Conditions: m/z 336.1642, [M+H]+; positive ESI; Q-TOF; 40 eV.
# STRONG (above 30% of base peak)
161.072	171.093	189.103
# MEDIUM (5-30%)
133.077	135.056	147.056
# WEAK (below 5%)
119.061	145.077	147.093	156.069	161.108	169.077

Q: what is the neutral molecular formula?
C16H19F2N5O
Top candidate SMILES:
O=C(Nc1cnn(CC(F)F)c1)c1cccnc1N1CCCCC1
Q: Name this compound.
N-[1-(2,2-difluoroethyl)-1H-pyrazol-4-yl]-2-(piperidin-1-yl)pyridine-3-carboxamide
